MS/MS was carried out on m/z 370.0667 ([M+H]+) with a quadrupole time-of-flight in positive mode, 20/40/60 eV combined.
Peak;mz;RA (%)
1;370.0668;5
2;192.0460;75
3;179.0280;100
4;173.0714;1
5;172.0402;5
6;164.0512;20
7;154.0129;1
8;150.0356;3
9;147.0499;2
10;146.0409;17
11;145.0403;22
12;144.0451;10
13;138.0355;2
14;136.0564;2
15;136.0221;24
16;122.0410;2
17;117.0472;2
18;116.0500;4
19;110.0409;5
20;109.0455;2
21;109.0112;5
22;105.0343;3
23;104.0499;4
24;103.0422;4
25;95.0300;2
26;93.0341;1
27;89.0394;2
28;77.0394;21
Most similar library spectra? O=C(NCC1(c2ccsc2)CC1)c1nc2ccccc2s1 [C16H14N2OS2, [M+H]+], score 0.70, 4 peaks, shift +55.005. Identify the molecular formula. C18H12FN3O3S. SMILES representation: O=C1CC(Sc2nnc(-c3ccccc3)o2)C(=O)N1c1ccccc1F. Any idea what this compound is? 1-(2-fluorophenyl)-3-[(5-phenyl-1,3,4-oxadiazol-2-yl)sulfanyl]pyrrolidine-2,5-dione.
